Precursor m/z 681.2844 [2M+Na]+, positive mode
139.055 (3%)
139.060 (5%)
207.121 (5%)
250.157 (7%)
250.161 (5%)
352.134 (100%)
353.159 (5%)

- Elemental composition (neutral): C16H24FNO3S
- What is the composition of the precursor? C32H48F2N2NaO6S2+
- Report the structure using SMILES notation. COc1ccc(CN(C)C2CCCCC2S(C)(=O)=O)cc1F
- Instrument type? Bruker timsTOF Pro 2
- Energy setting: stepped 20/40/60 eV
- CCS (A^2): 238.0
